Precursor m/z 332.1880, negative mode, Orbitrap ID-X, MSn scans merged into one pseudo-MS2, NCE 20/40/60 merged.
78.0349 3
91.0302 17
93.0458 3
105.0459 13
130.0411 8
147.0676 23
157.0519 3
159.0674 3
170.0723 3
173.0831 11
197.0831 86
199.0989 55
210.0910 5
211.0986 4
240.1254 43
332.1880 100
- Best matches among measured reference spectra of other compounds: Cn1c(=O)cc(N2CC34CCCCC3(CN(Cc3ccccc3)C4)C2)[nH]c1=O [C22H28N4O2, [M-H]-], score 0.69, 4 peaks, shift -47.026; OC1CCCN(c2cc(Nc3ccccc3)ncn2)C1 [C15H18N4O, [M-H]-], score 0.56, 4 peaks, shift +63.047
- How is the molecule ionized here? [M-H]-
- Neutral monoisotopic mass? 333.1953
- Molecular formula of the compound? C20H23N5
- Formula, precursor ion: C20H22N5-
- Write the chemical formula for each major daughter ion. 240.1254 C13H14N5-, 199.0989 C11H11N4-, 197.0831 C11H9N4-
- Neutral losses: C7H8 (toluene) to 240.1254
- Inferred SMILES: [nH]1c(C)cc2ncnc(N3CC4CN(Cc5ccccc5)CC4C3)c12
